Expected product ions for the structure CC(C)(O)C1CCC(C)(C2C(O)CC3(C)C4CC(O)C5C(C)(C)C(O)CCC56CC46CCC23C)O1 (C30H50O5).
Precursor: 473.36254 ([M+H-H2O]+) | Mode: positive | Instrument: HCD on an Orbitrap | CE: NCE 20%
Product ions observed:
MAJOR (>30%) at m/z 143.10672 [C8H15O2+].
MODERATE (5-30%) at m/z 125.09609 [C8H13O+], 123.11671 [C9H15+].
